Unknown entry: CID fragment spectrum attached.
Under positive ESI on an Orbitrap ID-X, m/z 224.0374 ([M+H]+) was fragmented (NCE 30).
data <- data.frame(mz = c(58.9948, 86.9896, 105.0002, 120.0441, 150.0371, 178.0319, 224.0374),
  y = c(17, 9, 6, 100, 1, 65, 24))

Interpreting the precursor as [M+H]+ gives M = 224.0374 - 1.0073, i.e. 223.0301 Da.
Even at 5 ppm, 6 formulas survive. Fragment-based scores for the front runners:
C8H11F2NS2 +0.1 ppm, 9%
C10H9NO3S -0.9 ppm, 100%
C5H10ClN5OS +3.0 ppm, 14%
C5H9F4NO2S +5.0 ppm, 12%
C5H10ClN5OS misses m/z 178.0319; C10H9NO3S gets it as C9H8NOS+.
The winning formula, C10H9NO3S, shows a -0.9 ppm deviation and RDBE 7.
Fragment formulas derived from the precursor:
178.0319 C9H8NOS+, loss of formic acid (or H2O + CO) (CH2O2)
120.0441 C7H6NO+, loss of C3H4O2S
105.0002 C3H5O2S+, loss of C7H5NO
86.9896 C3H3OS+, loss of C7H7NO2
58.9948 C2H3S+, loss of C8H7NO3
So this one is Dihydroaeruginoic acid, C10H9NO3S, with SMILES O=C(O)C1CSC(c2ccccc2O)=N1.
Structural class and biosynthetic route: Alkaloids > Serine alkaloids
